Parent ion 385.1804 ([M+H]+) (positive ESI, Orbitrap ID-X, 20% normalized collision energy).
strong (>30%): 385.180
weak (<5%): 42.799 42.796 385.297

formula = C19H24N6OS
